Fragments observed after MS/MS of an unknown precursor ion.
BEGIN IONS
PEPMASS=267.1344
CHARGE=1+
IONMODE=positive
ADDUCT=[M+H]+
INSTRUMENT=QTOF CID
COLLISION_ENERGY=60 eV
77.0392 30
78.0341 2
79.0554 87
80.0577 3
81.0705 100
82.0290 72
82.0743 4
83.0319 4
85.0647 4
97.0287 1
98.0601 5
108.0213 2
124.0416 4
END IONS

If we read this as [M+H]+, the neutral should be 267.1344 - 1.0073 = 266.1271 Da.
Mass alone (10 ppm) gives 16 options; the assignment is C13H18N2O4, error +1.8 ppm, RDBE 6.
Fragment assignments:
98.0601 C5H8NO+, loss of C8H11NO3
82.0290 C4H4NO+, loss of C9H15NO3
81.0705 C6H9+, loss of C7H10N2O4
79.0554 C6H7+, loss of C7H12N2O4
77.0392 C6H5+, loss of C7H14N2O4
Assigned: 4-(3,5-dimethyl-1,2-oxazole-4-amido)cyclohexane-1-carboxylic acid / C13H18N2O4 / Cc1noc(C)c1C(=O)NC1CCC(C(=O)O)CC1
